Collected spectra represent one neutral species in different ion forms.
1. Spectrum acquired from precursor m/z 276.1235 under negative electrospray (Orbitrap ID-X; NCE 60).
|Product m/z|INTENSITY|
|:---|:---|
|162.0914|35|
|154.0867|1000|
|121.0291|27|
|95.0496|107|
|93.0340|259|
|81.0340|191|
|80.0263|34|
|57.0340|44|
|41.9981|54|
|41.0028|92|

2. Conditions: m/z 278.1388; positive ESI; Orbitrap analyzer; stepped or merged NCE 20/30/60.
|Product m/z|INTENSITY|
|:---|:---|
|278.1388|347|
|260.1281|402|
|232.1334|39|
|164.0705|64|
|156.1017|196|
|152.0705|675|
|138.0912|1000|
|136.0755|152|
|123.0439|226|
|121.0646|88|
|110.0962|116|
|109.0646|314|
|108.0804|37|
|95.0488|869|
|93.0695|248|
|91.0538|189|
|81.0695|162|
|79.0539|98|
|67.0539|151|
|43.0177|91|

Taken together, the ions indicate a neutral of 277.1308 from 276.1235 as [M-H]-; 277.1315 from 278.1388 as [M+H]+.
1. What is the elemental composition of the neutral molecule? C15H19NO4
2. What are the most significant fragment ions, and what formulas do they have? from the [M+H]+ precursor, 260.1281 C15H18NO3+; 152.0705 C8H10NO2+; 138.0912 C8H12NO+; 109.0646 C7H9O+; 95.0488 C6H7O+
3. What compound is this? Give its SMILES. Cc1ccc(CC(=O)N2CCC3(CC2)CC3C(=O)O)o1
